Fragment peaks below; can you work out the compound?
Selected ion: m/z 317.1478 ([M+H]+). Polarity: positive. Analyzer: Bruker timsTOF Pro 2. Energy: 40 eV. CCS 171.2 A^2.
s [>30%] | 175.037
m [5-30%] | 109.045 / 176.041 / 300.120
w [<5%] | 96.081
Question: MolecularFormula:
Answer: C15H19F3N2O2
Question: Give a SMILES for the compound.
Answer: NC(=O)CC1CCCN(Cc2cccc(OC(F)(F)F)c2)C1
Question: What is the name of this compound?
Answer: 2-(1-{[3-(trifluoromethoxy)phenyl]methyl}piperidin-3-yl)acetamide
